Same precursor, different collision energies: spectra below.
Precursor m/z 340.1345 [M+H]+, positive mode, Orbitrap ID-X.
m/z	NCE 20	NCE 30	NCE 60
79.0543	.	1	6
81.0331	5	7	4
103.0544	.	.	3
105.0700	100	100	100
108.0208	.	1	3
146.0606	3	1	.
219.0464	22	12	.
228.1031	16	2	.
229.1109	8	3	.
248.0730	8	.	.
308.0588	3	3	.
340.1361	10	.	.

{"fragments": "105.0700 C8H9+", "formula": "C20H18FNO3", "smiles": "Cc1ccc(CNC(=O)c2ccc(COc3ccc(F)cc3)o2)cc1", "name": "5-[(4-fluorophenoxy)methyl]-N-(4-methylbenzyl)-2-furamide"}
